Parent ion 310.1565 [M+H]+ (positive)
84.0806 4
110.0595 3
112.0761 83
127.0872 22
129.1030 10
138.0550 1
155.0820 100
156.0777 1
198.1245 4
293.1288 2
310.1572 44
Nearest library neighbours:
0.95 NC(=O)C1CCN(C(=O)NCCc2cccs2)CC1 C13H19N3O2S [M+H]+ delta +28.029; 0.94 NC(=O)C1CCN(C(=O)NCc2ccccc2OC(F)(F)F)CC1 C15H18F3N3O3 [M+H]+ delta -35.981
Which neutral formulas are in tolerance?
C15H20FN3O3 (+1.1 ppm), C15H23ClF3N (+6.8 ppm), C10H23N5O4S (+6.9 ppm), C13H20ClN7 (+7.6 ppm), C11H16FN9O (+9.8 ppm); 27 CHNOPSFCl formulas within 10 ppm
Q: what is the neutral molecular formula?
C15H20FN3O3
Assigned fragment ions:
155.0820 C7H11N2O2+; 129.1030 C6H13N2O+; 127.0872 C6H11N2O+; 112.0761 C6H10NO+; 110.0595 C6H8NO+; 84.0806 C5H10N+
Assign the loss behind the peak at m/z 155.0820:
C8H10FNO
Are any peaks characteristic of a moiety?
84.0806 = tetrahydropyridinium (piperidine type)
Resolved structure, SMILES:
NC(=O)C1CCN(C(=O)NCCOc2ccc(F)cc2)CC1
What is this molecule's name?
N1-[2-(4-fluorophenoxy)ethyl]piperidine-1,4-dicarboxamide
MS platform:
Bruker timsTOF Pro 2
Collision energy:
20 eV
Collision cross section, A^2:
171.7
